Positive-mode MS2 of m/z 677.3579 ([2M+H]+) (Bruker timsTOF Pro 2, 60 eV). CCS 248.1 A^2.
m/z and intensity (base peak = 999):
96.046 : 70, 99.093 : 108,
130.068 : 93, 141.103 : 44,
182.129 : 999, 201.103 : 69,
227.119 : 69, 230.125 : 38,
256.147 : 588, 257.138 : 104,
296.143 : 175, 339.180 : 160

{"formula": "C19H22N4O2", "fragments": "339.180 C19H23N4O2+; 256.147 C15H18N3O+; 182.129 C9H16N3O+; 99.093 C5H11N2+; 96.046 C5H6NO+", "groups": "amide; tertiary amine; nitrile; benzene ring; piperazine", "smiles": "Cc1cc(CN2CCN(C(=O)CCc3ccc(C#N)cc3)CC2)on1"}
